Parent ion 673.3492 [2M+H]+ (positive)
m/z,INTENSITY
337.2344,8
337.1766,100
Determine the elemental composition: C18H20N6O. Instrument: Bruker timsTOF Pro 2. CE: 20 eV. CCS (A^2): 291.9.
